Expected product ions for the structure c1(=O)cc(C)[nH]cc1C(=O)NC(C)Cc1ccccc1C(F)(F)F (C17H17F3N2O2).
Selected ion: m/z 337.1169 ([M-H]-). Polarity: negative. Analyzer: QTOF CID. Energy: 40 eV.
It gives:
Large, above 30% of base peak at m/z 108.045 [C6H6NO-],151.051 [C7H7N2O2-],159.042 [C8H6F3-],177.068 [C9H9N2O2-].
Medium, 5-30% at m/z 133.040 [C7H5N2O-].
Small, below 5% at m/z 337.119 [C17H16F3N2O2-].
Ion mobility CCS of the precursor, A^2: 175.1
